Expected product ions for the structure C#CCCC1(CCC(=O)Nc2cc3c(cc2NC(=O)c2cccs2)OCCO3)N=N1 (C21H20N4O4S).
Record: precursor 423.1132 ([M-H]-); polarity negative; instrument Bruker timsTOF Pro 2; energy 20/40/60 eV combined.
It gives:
{ion 82.996: 21, ion 135.020: 10, ion 163.015: 100, ion 191.046: 24, ion 201.013: 14, ion 229.008: 20, ion 247.019: 23, ion 275.050: 79}
Collision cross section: 202.5
